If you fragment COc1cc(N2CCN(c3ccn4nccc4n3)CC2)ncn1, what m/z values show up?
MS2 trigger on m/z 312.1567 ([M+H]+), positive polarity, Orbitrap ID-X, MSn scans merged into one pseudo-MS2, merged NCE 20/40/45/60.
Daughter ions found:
   peak_mz  abundance      label
   42.0338          9     C2H4N+
   52.0181          5
   67.0290          8    C3H3N2+
   68.0130         10
   69.0446         10    C3H5N2+
   70.0286          6
   91.0290          7    C5H3N2+
   95.0603          5
  109.0759          7
  111.0552         52   C5H7N2O+
  118.0399         13    C6H4N3+
  121.0760          6
  134.0713         15    C7H8N3+
  136.0505          4   C6H6N3O+
  137.0708         10   C7H9N2O+
  152.0817         74  C7H10N3O+
  161.0822        100    C8H9N4+
  178.0975         32  C9H12N3O+
  187.0979         90  C10H11N4+
  312.1571        100 C15H18N7O+
